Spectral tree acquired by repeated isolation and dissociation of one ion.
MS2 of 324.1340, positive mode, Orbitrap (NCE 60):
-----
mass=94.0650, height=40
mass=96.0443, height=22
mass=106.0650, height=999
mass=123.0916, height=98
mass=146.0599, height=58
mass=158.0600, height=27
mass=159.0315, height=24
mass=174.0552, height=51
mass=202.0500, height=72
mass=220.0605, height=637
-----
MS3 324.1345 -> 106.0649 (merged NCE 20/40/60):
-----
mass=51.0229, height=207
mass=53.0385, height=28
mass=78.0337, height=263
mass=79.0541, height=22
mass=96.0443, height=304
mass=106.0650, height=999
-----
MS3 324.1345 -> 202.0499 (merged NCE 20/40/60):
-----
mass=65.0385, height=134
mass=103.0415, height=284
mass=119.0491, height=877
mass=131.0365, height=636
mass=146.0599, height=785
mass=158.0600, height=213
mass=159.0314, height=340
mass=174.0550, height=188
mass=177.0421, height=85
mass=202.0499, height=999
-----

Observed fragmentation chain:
C18H18N3O3+ -(C11H10N2O3)-> C7H8N+
C18H18N3O3+ -(C7H10N2)-> C11H8NO3+
Adduct:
[M+H]+
Predicted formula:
C18H17N3O3
Compound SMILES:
COc1ccc2c(=O)c(C(=O)NCCc3ccccn3)c[nH]c2c1
